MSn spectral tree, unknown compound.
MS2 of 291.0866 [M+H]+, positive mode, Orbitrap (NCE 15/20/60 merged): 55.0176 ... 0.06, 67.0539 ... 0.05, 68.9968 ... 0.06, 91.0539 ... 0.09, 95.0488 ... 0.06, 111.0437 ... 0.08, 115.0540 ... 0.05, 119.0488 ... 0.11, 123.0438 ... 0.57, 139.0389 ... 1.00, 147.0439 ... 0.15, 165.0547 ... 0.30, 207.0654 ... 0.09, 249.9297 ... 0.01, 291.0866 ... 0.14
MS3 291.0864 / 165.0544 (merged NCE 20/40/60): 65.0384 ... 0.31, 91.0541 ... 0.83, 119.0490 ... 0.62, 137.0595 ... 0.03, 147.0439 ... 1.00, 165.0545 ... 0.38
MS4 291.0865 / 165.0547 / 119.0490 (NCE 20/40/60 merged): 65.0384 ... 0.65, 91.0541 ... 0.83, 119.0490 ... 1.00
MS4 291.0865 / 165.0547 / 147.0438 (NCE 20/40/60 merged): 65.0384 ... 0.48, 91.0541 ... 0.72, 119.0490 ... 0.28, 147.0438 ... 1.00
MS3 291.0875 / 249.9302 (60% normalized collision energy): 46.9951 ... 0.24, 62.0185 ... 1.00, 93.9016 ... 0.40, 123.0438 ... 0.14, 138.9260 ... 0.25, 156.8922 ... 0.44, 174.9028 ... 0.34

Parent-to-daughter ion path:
C15H15O6+, minus C6H6O3 gives C9H9O3+, minus CH2O2 gives C8H7O+
C15H15O6+, minus C6H6O3 gives C9H9O3+, minus H2O gives C9H7O2+
FORMULA: C15H14O6
SMILES: Oc1cc(O)c2c(c1)OC(c1ccc(O)c(O)c1)C(O)C2
NAME: (+)-catechin
